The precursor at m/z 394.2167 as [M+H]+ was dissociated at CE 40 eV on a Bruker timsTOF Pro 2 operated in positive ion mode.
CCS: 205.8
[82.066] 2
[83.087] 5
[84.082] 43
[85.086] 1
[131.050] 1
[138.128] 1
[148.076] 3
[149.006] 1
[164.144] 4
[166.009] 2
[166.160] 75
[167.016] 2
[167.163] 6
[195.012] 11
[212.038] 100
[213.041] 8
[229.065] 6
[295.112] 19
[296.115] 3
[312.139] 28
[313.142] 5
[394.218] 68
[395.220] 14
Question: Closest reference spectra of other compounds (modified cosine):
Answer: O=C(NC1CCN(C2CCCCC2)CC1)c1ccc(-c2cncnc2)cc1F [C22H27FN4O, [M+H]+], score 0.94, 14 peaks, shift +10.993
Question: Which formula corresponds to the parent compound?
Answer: C20H31N3O3S
Question: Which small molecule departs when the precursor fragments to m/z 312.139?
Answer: C6H10
Question: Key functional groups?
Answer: amide, tertiary amine, sulfonamide, benzene ring, piperidine
Question: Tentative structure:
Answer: c1(S(N)(=O)=O)cc(C(=O)NC2CCN(C3CCCCC3)CC2)cc(C)c1C
Question: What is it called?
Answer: N-(1-cyclohexylpiperidin-4-yl)-3,4-dimethyl-5-sulfamoylbenzamide
